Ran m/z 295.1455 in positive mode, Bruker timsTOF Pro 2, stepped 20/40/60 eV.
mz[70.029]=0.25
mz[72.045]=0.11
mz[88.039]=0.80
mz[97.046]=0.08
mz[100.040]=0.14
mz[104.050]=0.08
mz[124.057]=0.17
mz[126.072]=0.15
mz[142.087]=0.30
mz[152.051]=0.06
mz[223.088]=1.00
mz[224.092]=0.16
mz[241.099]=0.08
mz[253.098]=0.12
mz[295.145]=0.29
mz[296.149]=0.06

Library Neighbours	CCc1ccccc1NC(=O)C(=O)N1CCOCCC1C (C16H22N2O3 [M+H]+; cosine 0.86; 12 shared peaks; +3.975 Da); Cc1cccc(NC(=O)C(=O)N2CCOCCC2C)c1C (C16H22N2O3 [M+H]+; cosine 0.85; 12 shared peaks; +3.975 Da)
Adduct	[M+H]+
Neutral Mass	294.1380
Formula	C15H19FN2O3
Precursor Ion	C15H20FN2O3+
Smiles	O1CCC(C)N(C(=O)C(=O)Nc2cccc(C)c2F)CC1
Name	N-(2-fluoro-3-methylphenyl)-2-(5-methyl-1,4-oxazepan-4-yl)-2-oxoacetamide
